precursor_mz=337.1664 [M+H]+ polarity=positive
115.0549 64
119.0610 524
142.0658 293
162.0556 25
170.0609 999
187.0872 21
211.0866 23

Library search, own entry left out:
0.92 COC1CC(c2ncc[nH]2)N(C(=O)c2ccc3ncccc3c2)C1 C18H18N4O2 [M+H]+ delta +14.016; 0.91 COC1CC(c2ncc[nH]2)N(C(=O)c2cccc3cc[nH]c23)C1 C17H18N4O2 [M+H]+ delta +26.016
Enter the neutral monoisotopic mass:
336.1586
What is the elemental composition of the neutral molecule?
C19H20N4O2
Anyone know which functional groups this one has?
amide; methoxy; benzene ring; pyridine; pyrrolidine; imidazole
In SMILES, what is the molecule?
c12cc(C(=O)N3CC(OC)CC3c3ncc[nH]3)ccc1nccc2C
Instrument:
Bruker timsTOF Pro 2
Which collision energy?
40 eV
CCS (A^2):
184.6
